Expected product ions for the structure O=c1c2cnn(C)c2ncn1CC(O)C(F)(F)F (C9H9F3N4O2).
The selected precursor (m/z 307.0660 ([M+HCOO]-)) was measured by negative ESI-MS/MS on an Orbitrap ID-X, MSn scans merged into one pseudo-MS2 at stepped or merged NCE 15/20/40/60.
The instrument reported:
# intense (30-100%)
44.9977 163.0624 149.0467 191.0571
# moderate (5-30%)
261.0597 79.0301 148.0390 64.0066 147.0675 68.9955 134.0234 147.0312
